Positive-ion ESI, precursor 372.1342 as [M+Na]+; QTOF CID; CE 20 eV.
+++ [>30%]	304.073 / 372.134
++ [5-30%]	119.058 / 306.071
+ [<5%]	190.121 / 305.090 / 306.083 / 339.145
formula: C17H23N3O3S
smiles: O=S(=O)(c1cn(C)c(C)n1)N(c1ccc(OC)cc1)C(C)C1CC1
